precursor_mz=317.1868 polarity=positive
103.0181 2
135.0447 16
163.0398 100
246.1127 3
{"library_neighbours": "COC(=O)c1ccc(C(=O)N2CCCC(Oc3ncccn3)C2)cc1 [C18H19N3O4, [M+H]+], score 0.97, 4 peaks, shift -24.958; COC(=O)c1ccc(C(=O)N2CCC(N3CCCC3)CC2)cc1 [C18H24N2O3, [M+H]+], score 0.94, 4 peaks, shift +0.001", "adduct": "[M+H]+", "formula": "C18H24N2O3", "precursor_ion": "C18H25N2O3+", "groups": "ester, amide, methoxy, tertiary amine, benzene ring, piperidine, pyrrolidine", "smiles": "COC(=O)c1cccc(C(=O)N2CCC(N3CCCC3)CC2)c1", "instrument": "Bruker timsTOF Pro 2", "collision_energy": "40 eV", "ccs": "175.4"}
